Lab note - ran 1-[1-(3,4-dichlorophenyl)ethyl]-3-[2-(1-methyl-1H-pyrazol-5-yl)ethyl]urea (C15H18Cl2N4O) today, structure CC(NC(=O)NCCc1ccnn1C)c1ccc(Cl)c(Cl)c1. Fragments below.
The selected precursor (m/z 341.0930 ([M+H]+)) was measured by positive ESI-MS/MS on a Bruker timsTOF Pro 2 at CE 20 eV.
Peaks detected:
ProductMz = 97.077 109.077 126.103 152.082 169.109 172.993 341.094
height = 3 59 71 17 55 36 100
annotation = [C5H9N2+] [C6H9N2+] [C6H12N3+] [C7H10N3O+] [C7H13N4O+] [C8H7Cl2+] [C15H19Cl2N4O+]
Ion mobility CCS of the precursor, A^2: 166.9
